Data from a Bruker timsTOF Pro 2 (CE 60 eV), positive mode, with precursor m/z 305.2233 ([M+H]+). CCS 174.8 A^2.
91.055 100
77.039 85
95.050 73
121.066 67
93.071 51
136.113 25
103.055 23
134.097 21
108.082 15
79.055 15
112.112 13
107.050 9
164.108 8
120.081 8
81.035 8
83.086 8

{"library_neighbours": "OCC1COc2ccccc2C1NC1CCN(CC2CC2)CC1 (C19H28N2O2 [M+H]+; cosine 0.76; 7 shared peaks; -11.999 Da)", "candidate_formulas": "C16H33O3P (-2.3 ppm), C18H28N2O2 (+3.1 ppm), C13H26F2N6 (-8.8 ppm); 9 CHNOPSFCl formulas within 10 ppm", "formula": "C18H28N2O2", "rdbe": "6", "smiles": "C1CCCCC1N(C)C(=O)C(C)N1CCCc2occc2C1"}
